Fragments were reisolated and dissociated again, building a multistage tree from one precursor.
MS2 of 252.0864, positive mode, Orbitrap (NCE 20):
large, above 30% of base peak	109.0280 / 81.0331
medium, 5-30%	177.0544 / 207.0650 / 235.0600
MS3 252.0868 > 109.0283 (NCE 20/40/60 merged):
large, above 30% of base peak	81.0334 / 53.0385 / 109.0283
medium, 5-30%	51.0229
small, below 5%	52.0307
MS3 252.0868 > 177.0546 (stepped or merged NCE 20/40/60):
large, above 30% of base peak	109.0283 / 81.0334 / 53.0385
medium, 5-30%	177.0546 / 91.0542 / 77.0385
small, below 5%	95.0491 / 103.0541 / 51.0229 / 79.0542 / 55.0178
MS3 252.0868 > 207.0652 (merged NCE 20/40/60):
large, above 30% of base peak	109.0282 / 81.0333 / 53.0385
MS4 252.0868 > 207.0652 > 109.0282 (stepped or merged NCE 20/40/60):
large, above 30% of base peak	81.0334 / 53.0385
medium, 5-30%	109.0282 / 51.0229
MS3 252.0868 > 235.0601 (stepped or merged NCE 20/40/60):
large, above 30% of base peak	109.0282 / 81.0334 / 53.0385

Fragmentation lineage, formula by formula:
C12H14NO5+ -(C6H9NO3)-> C6H5O2+
C12H14NO5+ -(C2H5NO2)-> C10H9O3+
C12H14NO5+ -(CH3NO)-> C11H11O4+ -(C5H6O2)-> C6H5O2+
C12H14NO5+ -(H3N)-> C12H11O5+
adduct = [M+NH4]+
formula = C12H10O5
name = Cirsiumaldehyde
smiles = O=Cc1ccc(COCc2ccc(C=O)o2)o1
